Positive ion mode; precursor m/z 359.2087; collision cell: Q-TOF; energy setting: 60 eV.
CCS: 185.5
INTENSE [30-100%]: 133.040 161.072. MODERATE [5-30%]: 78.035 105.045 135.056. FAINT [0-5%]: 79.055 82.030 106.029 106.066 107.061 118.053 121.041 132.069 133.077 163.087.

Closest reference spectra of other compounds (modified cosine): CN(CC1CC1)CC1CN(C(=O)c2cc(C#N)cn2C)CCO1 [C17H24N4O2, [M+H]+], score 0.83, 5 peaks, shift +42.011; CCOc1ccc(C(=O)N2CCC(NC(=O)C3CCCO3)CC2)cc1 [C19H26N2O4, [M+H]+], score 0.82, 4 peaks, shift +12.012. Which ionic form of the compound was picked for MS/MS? [M+H]+. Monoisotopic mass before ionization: 358.2005. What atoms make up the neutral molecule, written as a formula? C19H26N4O3. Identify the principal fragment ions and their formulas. 161.072 C9H9N2O+, 133.040 C7H5N2O+, 78.035 C5H4N+. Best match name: (2R,5S)-5-{1-[6-(azetidin-1-yl)pyridine-3-carbonyl]piperidin-4-yl}oxolane-2-carboxamide. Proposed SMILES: C1(C2CCC(C(N)=O)O2)CCN(C(=O)c2ccc(N3CCC3)nc2)CC1.
